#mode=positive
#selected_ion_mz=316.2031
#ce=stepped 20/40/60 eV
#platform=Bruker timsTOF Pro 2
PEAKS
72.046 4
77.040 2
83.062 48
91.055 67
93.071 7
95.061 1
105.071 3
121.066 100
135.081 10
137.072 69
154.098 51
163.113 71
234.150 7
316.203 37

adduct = [M+H]+
candidate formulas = C18H25N3O2 (+3.6 ppm), C15H29ClF3N (+5.6 ppm), C13H25F4N3O (+7.8 ppm); 19 CHNOPSFCl formulas within 10 ppm
formula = C18H25N3O2
precursor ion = C18H26N3O2+
rdbe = 8
smiles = COc1ccccc1CC(C)(C)NC(=O)CCn1cc(C)cn1
